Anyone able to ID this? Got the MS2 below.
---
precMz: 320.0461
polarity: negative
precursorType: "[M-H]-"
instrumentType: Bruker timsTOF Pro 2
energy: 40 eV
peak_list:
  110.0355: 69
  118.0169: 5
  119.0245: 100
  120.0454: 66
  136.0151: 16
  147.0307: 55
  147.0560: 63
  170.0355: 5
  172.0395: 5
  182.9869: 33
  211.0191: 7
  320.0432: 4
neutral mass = 321.0532
precursor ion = C12H10N5O4S-
fragments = 211.0191 C8H7N2O3S-; 182.9869 C6H3N2O3S-; 147.0560 C8H7N2O-; 119.0245 C6H3N2O-; 110.0355 C4H4N3O-
formula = C12H11N5O4S
rdbe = 10
groups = phenol; aniline nitrogen; sulfonamide; pyridine
name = 3-ethyl-N-(6-hydroxypyridazin-3-yl)-[1,2]oxazolo[5,4-b]pyridine-5-sulfonamide
smiles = CCc1noc2ncc(S(=O)(=O)Nc3ccc(O)nn3)cc12
